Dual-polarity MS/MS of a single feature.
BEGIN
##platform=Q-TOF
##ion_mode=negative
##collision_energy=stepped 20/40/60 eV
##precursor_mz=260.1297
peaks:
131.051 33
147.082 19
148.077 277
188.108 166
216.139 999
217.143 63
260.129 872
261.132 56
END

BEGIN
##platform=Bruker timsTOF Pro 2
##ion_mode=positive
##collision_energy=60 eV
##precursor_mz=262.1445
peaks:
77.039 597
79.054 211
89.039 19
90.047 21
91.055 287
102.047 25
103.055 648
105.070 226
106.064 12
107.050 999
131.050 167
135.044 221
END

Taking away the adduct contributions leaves 261.1370 from 260.1297 as [M-H]-, 261.1372 from 262.1445 as [M+H]+.
formula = C15H19NO3
fragments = from the [M+H]+ precursor, 107.050 C7H7O+; 105.070 C8H9+; 103.055 C8H7+; 91.055 C7H7+; 77.039 C6H5+
smiles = CC1(NC(=O)CCc2ccc(C(=O)O)cc2)CCC1
